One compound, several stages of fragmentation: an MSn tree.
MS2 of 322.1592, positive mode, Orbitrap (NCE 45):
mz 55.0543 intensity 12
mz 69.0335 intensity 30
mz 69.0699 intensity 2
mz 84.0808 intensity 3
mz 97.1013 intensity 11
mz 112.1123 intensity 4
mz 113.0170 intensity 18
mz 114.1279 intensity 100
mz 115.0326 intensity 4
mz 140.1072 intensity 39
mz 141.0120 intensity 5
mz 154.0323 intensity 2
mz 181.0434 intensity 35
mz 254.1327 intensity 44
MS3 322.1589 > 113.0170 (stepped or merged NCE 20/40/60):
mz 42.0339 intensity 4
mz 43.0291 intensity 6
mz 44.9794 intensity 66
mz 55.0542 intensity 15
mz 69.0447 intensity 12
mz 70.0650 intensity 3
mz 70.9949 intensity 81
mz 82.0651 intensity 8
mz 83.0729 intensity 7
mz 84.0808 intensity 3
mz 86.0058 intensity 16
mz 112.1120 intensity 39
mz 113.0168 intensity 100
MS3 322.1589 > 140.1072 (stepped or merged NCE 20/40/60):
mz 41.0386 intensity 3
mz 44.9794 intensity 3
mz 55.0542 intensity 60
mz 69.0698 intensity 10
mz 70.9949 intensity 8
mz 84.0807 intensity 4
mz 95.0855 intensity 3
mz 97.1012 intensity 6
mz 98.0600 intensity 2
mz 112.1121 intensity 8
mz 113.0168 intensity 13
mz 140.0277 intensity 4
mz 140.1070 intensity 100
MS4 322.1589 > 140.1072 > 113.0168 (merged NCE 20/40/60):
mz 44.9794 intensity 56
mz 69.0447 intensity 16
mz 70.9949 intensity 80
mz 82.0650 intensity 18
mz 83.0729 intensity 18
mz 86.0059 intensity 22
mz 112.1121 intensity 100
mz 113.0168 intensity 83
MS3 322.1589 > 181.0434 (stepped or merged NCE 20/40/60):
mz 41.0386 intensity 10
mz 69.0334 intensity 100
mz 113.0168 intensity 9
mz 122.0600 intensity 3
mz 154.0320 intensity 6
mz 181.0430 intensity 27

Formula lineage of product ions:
C16H24N3O2S+ -(C12H19NO2)-> C4H5N2S+
C16H24N3O2S+ -(C8H10N2OS)-> C8H14NO+
C16H24N3O2S+ -(C8H15NO)-> C8H9N2OS+
Q: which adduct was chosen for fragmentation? [M+H]+
MolecularFormula: C16H23N3O2S
Elucidated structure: CCC1CCCCN1C(=O)Cc1csc(NC(=O)C2CC2)n1
